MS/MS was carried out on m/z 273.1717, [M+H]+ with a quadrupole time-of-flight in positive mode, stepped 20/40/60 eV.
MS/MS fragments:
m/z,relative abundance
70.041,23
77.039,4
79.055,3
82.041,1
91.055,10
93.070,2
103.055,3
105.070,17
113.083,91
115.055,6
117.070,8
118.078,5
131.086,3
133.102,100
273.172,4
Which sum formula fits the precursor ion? C15H21N4O+. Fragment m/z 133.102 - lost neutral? C5H8N4O. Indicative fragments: 91.055 = benzyl/tropylium, 77.039 = phenyl. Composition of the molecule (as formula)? C15H20N4O. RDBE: 8. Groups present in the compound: amide, benzene ring. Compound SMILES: c1nnc(CN(C)C(=O)Cc2c(C)cc(C)cc2C)[nH]1.
